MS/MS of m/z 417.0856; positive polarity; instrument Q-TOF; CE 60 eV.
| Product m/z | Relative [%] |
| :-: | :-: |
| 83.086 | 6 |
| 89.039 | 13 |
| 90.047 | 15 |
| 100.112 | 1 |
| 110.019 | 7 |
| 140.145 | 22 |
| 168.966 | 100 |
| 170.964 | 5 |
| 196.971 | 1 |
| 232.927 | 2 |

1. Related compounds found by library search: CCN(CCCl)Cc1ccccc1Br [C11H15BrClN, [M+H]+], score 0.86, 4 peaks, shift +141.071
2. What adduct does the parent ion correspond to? [M+H]+
3. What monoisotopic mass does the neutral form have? 416.0769
4. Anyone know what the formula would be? C17H25BrN2O3S
5. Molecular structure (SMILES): Cc1cc(Br)ccc1S(=O)(=O)NC(C)(C)C(=O)NCC1CCCC1
